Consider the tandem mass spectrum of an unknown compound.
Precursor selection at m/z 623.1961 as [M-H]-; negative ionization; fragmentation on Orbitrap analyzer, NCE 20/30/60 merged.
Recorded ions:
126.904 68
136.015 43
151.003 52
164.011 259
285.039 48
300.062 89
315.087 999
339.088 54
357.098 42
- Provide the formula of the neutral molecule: C29H36O15
- Tentative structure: COc1ccc(C2CC(=O)c3c(O)cc(OC4OC(COC5OC(C)C(O)C(O)C5O)C(O)C(O)C4O)cc3O2)cc1OC
- Identify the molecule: Methyl hesperidin
